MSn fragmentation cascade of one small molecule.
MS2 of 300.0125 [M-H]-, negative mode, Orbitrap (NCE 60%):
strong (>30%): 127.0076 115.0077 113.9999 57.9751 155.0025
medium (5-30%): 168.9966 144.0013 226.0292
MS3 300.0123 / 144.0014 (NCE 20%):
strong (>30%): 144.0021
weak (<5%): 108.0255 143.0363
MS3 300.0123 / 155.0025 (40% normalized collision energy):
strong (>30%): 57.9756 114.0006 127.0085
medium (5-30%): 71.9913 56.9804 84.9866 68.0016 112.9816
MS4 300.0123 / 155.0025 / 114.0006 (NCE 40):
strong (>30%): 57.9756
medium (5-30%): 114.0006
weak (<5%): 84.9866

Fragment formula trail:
C10H8ClFN5OS-, minus C4H4N4OS gives C6H4ClFN-
{"formula": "C10H9ClFN5OS", "smiles": "Nc1nc(SCC(=O)Nc2ccc(F)c(Cl)c2)n[nH]1"}
